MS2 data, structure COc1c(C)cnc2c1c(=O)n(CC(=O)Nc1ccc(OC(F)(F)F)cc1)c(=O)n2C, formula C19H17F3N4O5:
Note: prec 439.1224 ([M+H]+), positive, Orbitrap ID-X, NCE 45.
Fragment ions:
m/z 122.0598|3 149.0707|2 152.0704|5 177.0657|14 179.0814|29 204.0764|3 206.0922|3 208.0717|5 220.0716|11 222.0872|49 234.0872|100 252.0976|18 379.1006|4 407.0956|8 439.1216|11
